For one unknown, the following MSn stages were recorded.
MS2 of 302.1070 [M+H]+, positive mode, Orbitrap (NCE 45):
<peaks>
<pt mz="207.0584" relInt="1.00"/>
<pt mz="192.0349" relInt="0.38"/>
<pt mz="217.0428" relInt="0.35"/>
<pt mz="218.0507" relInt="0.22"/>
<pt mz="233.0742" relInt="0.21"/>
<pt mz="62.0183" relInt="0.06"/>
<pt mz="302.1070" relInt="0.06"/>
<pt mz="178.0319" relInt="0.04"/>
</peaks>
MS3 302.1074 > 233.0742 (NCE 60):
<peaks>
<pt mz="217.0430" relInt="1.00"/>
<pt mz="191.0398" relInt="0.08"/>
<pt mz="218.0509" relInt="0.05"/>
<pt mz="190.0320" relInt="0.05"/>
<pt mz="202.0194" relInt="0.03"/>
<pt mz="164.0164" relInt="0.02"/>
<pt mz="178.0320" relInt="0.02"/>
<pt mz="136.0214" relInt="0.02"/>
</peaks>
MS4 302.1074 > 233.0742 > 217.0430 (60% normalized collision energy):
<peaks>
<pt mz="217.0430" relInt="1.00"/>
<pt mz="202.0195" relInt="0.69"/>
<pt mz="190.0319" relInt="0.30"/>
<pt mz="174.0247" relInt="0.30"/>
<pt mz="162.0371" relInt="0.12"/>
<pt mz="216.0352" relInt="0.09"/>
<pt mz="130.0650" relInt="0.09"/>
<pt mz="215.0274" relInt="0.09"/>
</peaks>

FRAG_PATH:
C14H16N5OS+ -(C2H3N3)-> C12H13N2OS+ -(CH4)-> C11H9N2OS+
- Formula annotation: C14H15N5OS
- Report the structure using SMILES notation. COc1ccc(C)c2sc(N3CC(n4nccn4)C3)nc12
